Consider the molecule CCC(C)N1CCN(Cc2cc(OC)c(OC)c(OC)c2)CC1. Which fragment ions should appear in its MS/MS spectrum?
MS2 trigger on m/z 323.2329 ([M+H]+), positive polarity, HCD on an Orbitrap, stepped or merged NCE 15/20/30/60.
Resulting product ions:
strong (>30%): 181.0859
medium (5-30%): 148.0515 137.0593
weak (<5%): 323.2332 138.0671 136.0515 151.0385 91.0538 123.0436
